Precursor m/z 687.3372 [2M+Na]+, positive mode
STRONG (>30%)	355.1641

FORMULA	C18H24N2O4
INSTRUMENT	Bruker timsTOF Pro 2
COLLISION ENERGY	20/40/60 eV combined
CCS	252.5
